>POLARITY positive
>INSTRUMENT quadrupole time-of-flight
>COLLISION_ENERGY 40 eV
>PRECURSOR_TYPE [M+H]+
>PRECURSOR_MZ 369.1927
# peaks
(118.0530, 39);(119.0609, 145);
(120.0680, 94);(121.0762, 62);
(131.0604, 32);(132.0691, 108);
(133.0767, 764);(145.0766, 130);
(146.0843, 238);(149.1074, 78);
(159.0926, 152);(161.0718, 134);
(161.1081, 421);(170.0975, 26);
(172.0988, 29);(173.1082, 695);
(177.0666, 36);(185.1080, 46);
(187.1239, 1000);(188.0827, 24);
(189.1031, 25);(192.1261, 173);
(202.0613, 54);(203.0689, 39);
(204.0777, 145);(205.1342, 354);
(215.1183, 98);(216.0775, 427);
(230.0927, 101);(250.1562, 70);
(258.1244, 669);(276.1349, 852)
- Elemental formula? C20H24N4O3
- Please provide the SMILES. O=C(CNc1ccccc1N1CCC(O)CC1)NC(=O)Nc1ccccc1
